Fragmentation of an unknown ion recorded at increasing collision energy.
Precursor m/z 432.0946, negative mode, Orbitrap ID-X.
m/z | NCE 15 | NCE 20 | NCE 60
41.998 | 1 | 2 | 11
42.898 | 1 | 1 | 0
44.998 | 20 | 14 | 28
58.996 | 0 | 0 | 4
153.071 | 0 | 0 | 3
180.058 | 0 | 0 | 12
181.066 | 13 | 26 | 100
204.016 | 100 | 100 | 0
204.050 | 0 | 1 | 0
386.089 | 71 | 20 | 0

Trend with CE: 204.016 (C7H10NO2S2-) dominant early, 181.066 (C13H9O-) dominant late.
Question: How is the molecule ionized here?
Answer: [M+HCOO]-
Question: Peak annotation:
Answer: 386.089 C20H20NO3S2-, 204.016 C7H10NO2S2-, 181.066 C13H9O-, 180.058 C13H8O-, 41.998 CNO-
Question: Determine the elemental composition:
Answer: C20H21NO3S2
Question: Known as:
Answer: N-[(6-hydroxy-1,4-dithiepan-6-yl)methyl]-9H-xanthene-9-carboxamide
Question: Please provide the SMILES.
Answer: O=C(NCC1(O)CSCCSC1)C1c2ccccc2Oc2ccccc21
